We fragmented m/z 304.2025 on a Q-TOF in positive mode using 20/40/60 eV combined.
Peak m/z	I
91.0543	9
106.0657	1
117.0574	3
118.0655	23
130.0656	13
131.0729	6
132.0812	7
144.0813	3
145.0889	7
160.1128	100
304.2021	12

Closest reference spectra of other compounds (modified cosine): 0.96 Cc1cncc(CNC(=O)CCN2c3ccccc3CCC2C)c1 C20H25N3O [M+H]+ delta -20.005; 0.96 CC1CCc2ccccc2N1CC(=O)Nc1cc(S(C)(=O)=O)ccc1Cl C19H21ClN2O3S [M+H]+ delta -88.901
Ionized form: [M+H]+
Formulas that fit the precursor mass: C17H25N3O2 (+1.8 ppm), C12H25F4N3O (+6.1 ppm), C14H29N3O2S (-9.3 ppm); 10 CHNOPSFCl formulas within 10 ppm
Write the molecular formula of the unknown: C17H25N3O2
Diagnostic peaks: 91.0543 = benzyl/tropylium
Give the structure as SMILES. CCNC(=O)CNC(=O)CCN1c2ccccc2CCC1C
Name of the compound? N-[(ethylcarbamoyl)methyl]-3-(2-methyl-1,2,3,4-tetrahydroquinolin-1-yl)propanamide
